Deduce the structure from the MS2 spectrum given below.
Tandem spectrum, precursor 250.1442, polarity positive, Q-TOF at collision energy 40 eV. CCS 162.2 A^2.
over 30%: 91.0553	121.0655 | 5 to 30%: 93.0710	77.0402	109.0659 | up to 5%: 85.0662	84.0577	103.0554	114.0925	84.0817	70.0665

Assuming [M+H]+, what neutral mass results? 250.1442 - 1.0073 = 249.1369 Da.
Accurate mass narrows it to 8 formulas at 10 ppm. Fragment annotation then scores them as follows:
C14H19NO3 +1.7 ppm, 100%
C11H20FNO4 -2.9 ppm, 100%
C7H16FN7O2 +7.9 ppm, 100%
C12H16FN5 -8.2 ppm, 71%
Candidate C14H19NO3 preferred (+1.7 ppm, RDBE 6); candidates such as C11H20FNO4 achieve the same coverage only with more heteroatom kinds.
Fragment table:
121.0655 C8H9O+, loss of C6H11NO2
109.0659 C7H9O+, loss of C7H11NO2
93.0710 C7H9+, loss of C7H11NO3
91.0553 C7H7+, loss of C7H13NO3
77.0402 C6H5+, loss of C8H15NO3; phenyl
Assign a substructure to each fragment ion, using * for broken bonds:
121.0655 *COc1cccc(C)c1
109.0659 *Oc1cccc(C)c1
93.0710 *c1cccc(C)c1
91.0553 *c1cccc(C)c1
Result: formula C14H19NO3, SMILES Cc1cccc(OCC(=O)NCC2CCCO2)c1
